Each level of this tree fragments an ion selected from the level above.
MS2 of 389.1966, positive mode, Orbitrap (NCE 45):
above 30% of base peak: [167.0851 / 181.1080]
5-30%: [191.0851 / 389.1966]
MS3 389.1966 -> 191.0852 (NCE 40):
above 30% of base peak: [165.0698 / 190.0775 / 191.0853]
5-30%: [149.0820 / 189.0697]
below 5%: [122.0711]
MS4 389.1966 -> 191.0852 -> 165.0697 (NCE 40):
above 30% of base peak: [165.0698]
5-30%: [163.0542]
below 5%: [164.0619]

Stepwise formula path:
C23H25N4O2+ -(C8H14N4O2)-> C15H11+ -(C2H2)-> C13H9+
ADDUCT: [M+H]+
FORMULA: C23H24N4O2
SMILES: O=C(CC(c1ccccc1)c1ccccc1)Nc1cc(N2CCOCC2)ncn1
